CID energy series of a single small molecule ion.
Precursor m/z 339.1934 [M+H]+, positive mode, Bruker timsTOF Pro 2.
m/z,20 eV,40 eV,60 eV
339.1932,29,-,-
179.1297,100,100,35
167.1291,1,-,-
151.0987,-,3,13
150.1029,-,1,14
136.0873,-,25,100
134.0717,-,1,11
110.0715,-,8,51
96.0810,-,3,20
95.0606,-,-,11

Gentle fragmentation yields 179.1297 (C9H15N4+) as the main ion, while stronger fragmentation makes 136.0873 (C7H10N3+) the main ion.
Assigned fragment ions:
179.1297 C9H15N4+; 151.0987 C7H11N4+; 150.1029 C8H12N3+; 136.0873 C7H10N3+; 134.0717 C7H8N3+; 110.0715 C5H8N3+; 96.0810 C6H10N+; 95.0606 C5H7N2+
Elemental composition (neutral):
C18H22N6O
Any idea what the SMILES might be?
Cc1nc(C2CCCN(CCc3nc(-c4ccccc4)no3)C2)n[nH]1
